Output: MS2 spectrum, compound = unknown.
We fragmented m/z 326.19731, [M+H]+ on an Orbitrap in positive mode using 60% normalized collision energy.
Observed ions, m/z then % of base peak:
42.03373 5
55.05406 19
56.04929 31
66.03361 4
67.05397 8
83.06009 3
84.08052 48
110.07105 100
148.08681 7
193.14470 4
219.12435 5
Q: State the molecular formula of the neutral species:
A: C18H23N5O
Q: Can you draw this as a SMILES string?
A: Cc1ccccc1NC(=O)N1CCC(N(C)c2ccncn2)CC1
